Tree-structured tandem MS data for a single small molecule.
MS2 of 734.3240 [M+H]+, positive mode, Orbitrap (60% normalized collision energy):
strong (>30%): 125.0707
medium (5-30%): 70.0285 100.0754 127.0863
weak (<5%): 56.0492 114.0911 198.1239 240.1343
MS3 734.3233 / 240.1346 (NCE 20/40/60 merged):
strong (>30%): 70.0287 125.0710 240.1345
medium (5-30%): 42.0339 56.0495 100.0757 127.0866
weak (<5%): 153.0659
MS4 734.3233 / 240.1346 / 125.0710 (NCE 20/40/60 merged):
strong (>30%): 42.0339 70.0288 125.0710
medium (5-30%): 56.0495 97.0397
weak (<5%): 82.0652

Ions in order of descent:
C40H50Cl2N5O4+, minus C29H32Cl2N2O gives C11H18N3O3+, minus C5H9NO2 gives C6H9N2O+
Give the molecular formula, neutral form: C40H49Cl2N5O4
Inferred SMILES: N1(CC(=O)N2CCOCC2)CCN(C(=O)N2C(c3ccc(C(C)(C)C)cc3OCC)=NC(C)(c3ccc(Cl)cc3)C2(C)c2ccc(Cl)cc2)CC1
